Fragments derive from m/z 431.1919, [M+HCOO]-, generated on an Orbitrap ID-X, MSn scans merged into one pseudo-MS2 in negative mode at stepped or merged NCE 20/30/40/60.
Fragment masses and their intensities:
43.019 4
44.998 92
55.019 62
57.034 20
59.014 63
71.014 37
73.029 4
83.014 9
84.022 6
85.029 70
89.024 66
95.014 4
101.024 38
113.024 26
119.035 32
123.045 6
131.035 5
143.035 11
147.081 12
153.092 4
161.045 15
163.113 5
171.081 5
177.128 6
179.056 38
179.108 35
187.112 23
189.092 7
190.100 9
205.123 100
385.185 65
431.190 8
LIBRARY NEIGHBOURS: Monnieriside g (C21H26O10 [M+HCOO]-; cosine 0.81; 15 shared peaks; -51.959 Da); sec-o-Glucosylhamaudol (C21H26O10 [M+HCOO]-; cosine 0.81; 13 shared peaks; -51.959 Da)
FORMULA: C19H30O8
FRAGMENTS: 385.185 C19H29O8-, 205.123 C13H17O2-, 179.056 C6H11O6-, 89.024 C3H5O3-, 85.029 C4H5O2-, 59.014 C2H3O2-, 55.019 C3H3O-, 44.998 CHO2-
CLASS: Fatty acyl glycosides
SMILES: CC1=CC(=O)CC(C)(C)C1C=CC(CO)OC1OC(CO)C(O)C(O)C1O
